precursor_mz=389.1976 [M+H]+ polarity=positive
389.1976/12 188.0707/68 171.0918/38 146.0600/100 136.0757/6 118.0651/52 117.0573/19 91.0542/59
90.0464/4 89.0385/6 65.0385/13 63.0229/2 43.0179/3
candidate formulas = C16H29F4N2O2P (+0.1 ppm), C23H24N4O2 (+1.0 ppm), C16H30F2O8 (-1.4 ppm), C17H26F2N4O4 (-4.9 ppm); 46 CHNOPSFCl formulas within 5 ppm
formula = C23H24N4O2
precursor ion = C23H25N4O2+
diagnostic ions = 91.0542 = benzyl/tropylium
smiles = CC(=O)N1CCc2cc(C(=O)N(C)Cc3nccn3Cc3ccccc3)ccc21
instrument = Orbitrap ID-X, MSn scans merged into one pseudo-MS2
collision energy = stepped or merged NCE 20/30/40/60
